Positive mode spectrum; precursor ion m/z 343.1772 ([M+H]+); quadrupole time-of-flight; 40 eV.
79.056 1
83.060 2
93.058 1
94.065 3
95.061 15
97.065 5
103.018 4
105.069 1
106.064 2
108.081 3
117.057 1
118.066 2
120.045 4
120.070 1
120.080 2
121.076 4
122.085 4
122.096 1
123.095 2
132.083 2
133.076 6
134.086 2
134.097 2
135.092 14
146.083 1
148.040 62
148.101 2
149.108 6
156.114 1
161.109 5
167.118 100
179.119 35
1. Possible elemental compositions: C18H22N4O3 (+2.1 ppm), C18H22F4N2 (-5.8 ppm), C16H32Cl2O3 (-8.6 ppm); 47 CHNOPSFCl formulas within 10 ppm
2. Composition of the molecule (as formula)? C18H22N4O3
3. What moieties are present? amide, benzene ring, pyrazole
4. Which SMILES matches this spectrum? Cn1nccc1C1OCCCC1CNC(=O)c1ccc(C(N)=O)cc1
